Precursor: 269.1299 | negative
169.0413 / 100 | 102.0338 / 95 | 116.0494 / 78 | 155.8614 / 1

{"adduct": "[M-H]-", "formula": "C16H18N2O2", "fragments": "116.0494 C8H6N-; 102.0338 C7H4N-", "rdbe": "9", "smiles": "N#Cc1cccc(C2(NC(=O)CC3(O)CCC3)CC2)c1", "instrument": "Bruker timsTOF Pro 2", "collision_energy": "40 eV", "ccs": "188.1"}
